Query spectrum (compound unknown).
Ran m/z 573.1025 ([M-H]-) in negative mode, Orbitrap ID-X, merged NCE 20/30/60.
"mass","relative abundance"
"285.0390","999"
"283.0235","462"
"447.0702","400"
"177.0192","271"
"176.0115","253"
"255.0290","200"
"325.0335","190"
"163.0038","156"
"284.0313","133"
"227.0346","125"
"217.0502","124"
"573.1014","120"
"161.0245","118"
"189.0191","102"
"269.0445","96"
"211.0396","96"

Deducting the [M-H]- adduct from the precursor gives 573.1025 + 1.0073 = 574.1098 Da.
Mass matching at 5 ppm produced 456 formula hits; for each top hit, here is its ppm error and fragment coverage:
C27H14N10O6 0.0 ppm, 100%
C31H23FO8S 0.0 ppm, 100%
C25H31ClO9S2 0.0 ppm, 100%
C25H22F4O11 -0.1 ppm, 100%
C30H22O12 -2.4 ppm, 100%
Candidate C30H22O12 preferred (-2.4 ppm, RDBE 20); candidates such as C27H14N10O6 achieve the same coverage only with more heteroatom kinds.
Annotated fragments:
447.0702 C24H15O9-, loss of C6H6O3
285.0390 C15H9O6-, loss of C15H12O6
283.0235 C15H7O6-, loss of C15H14O6
177.0192 C9H5O4-, loss of C21H16O8
176.0115 C9H4O4-, loss of C21H17O8
Fragmentation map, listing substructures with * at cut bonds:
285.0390 *C(=O)C1(*)c2c(O)cc(O)cc2OC1c1ccc(O)c(O)c1
Pretty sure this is O=C1Oc2cc(O)c3c(c2C12c1c(O)cc(O)cc1OC2c1ccc(O)c(O)c1)OC(c1ccc(O)c(O)c1)C(O)C3 - formula checks out as C30H22O12.
Most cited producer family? Pinaceae
